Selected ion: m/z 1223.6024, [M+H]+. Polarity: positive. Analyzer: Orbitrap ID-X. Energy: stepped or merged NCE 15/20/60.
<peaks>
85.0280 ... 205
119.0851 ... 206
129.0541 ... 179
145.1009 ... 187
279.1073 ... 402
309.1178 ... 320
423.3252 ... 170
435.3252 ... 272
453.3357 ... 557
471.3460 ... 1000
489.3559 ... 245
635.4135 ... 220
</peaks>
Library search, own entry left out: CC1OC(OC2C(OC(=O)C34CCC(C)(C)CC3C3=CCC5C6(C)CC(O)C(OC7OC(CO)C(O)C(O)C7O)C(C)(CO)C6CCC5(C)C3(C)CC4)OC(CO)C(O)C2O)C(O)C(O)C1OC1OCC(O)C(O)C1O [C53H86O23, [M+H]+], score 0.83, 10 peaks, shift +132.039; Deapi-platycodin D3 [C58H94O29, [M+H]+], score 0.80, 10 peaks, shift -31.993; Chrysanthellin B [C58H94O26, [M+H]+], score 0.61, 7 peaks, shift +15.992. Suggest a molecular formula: C58H94O27. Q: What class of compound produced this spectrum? Lipids and lipid-like molecules > Prenol lipids. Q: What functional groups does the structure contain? ester; alcohol; glycoside. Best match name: Polygalasaponin V. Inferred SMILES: CC1OC(OC2C(OC(=O)C34CCC(C)(C)CC3C3=CCC5C6(C)CC(O)C(OC7OC(CO)C(O)C(O)C7O)C(C)(CO)C6CCC5(C)C3(C)CC4)OC(CO)C(O)C2O)C(O)C(OC2OCC(O)(CO)C2O)C1OC1OCC(O)C(O)C1O. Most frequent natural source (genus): Polygala.
